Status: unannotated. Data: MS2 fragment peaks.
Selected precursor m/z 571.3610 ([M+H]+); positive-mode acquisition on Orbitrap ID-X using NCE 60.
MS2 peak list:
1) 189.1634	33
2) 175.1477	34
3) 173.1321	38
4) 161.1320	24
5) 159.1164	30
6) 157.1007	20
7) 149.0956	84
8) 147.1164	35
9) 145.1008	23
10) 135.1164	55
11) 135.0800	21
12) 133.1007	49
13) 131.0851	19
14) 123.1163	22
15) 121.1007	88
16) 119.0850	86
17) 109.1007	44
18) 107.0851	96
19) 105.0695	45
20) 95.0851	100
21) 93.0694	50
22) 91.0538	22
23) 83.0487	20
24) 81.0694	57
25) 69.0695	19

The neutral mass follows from [M+H]+ as 571.3610 - 1.0073 = 570.3537 Da.
Searched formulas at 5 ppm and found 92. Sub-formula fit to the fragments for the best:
C32H49F3O5 +0.9 ppm, 100%
C38H50O2S +1.0 ppm, 100%
C31H42N10O -1.0 ppm, 100%
C30H46N6O5 +1.3 ppm, 100%
C34H50O7 -3.4 ppm, 100%
Candidate C34H50O7 preferred (-3.4 ppm, RDBE 10); candidates such as C32H49F3O5 achieve the same coverage only with more heteroatom kinds.
Can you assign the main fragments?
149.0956 C10H13O+, loss of C24H38O6
135.1164 C10H15+, loss of C24H36O7
121.1007 C9H13+, loss of C25H38O7
119.0850 C9H11+, loss of C25H40O7
107.0851 C8H11+, loss of C26H40O7
95.0851 C7H11+, loss of C27H40O7
81.0694 C6H9+, loss of C28H42O7
Ontology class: Prenol lipids / Triterpenoids
Here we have carbenoxolone, C34H50O7, whose SMILES is CC1(C(=O)O)CCC2(C)CCC3(C)C(=CC(=O)C4C5(C)CCC(OC(=O)CCC(=O)O)C(C)(C)C5CCC43C)C2C1.
